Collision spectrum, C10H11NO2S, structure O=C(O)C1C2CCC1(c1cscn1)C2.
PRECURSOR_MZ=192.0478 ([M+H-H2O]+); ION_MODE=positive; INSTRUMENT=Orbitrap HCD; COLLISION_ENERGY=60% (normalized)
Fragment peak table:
Strong:
44.979, 70.995, 91.054 [C7H7+], 97.010, 98.006 [C4H4NS+]
Medium:
53.038 [C4H5+], 58.995, 65.038 [C5H5+], 79.054 [C6H7+], 80.049, 95.049 [C6H7O+], 103.054, 109.064 [C7H9O+], 116.016, 123.013 [C6H5NS+], 130.065, 136.021 [C7H6NS+], 149.029 [C8H7NS+], 162.037 [C9H8NS+]
